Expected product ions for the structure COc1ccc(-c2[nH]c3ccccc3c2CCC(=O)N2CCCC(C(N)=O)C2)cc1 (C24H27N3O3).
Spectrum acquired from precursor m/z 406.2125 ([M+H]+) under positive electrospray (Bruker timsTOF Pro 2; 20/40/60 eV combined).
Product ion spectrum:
406.2135 30 C24H28N3O3+
278.1188 4 C18H16NO2+
236.1083 100 C16H14NO+
221.0844 5 C15H11NO+
220.0767 3 C15H10NO+
209.0979 2
205.0895 24 C15H11N+
204.0820 9 C15H10N+
194.0764 3
193.0894 5 C14H11N+
129.1034 14 C6H13N2O+
112.0767 4 C6H10NO+
84.0815 2 C5H10N+
CCS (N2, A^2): 190.3
